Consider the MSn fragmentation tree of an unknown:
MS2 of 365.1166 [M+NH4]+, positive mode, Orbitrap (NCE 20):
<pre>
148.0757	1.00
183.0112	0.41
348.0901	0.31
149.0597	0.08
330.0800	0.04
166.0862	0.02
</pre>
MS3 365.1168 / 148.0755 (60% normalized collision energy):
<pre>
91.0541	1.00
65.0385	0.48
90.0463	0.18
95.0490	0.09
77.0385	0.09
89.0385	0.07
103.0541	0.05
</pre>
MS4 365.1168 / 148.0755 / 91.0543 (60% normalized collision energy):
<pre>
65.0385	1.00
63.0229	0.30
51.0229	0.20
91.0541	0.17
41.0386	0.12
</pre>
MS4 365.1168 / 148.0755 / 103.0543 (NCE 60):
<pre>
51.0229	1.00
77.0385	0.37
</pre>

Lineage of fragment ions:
C17H21N2O5S+, minus C8H11NO4S gives C9H10NO+, minus C2H3NO gives C7H7+
C17H21N2O5S+, minus C8H11NO4S gives C9H10NO+, minus CH3NO gives C8H7+
FORMULA: C17H17NO5S
NAME: 3-[2-(2,3-dihydro-1-benzofuran-5-sulfonamido)ethyl]benzoic acid
SMILES: O=C(O)c1cccc(CCNS(=O)(=O)c2ccc3c(c2)CCO3)c1
